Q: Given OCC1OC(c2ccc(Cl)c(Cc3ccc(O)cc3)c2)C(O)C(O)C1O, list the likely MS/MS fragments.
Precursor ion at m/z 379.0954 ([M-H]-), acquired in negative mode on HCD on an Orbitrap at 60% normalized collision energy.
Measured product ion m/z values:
- 59.0133;12 C2H3O2-
- 71.0134;12 C3H3O2-
- 195.0816;8 C14H11O-
- 231.0584;100 C14H12ClO-
